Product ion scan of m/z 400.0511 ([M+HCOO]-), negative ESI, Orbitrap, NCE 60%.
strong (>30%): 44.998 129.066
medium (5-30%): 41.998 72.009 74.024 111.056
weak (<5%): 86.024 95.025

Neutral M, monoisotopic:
355.0532
What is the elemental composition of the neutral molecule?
C14H18BrN3O3
Class-specific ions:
41.998 = cyanate
Report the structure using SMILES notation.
CC(NC(=O)N1CCOC(C(N)=O)C1)c1ccc(Br)cc1
